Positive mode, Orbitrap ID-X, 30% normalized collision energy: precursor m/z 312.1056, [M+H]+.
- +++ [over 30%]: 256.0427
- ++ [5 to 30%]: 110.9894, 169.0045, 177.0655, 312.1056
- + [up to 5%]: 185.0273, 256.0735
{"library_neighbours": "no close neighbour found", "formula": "C18H17NO2S", "fragments": "256.0427 C14H10NO2S+", "smiles": "CCCCOC(=O)c1cc(-c2cccs2)nc2ccccc12"}
